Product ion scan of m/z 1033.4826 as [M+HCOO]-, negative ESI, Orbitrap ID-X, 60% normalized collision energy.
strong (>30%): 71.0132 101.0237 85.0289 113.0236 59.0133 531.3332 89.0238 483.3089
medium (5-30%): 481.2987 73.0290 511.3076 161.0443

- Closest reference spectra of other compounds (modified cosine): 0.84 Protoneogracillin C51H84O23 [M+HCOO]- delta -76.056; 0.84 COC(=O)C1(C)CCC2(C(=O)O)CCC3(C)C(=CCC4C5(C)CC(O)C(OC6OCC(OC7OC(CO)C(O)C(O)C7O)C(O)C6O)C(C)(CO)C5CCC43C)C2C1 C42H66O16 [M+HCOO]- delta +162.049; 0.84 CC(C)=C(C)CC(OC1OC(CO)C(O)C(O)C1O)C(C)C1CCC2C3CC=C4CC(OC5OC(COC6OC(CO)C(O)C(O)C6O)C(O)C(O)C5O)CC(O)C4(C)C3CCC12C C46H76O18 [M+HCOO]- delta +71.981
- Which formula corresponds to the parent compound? C48H76O21
- What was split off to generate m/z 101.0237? C45H72O20
- Index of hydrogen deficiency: 11
- Which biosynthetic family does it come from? Terpenoids; Triterpenoids
- Please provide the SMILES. COC(=O)C1(C)CCC2(C(=O)OC3OC(CO)C(O)C(O)C3O)CCC3(C)C(=CCC4C5(C)CC(O)C(OC6OCC(OC7OC(CO)C(O)C(O)C7O)C(O)C6O)C(C)(CO)C5CCC43C)C2C1
- Common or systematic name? Esculentoside H
- What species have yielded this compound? Phytolacca americana, Phytolacca acinosa and others
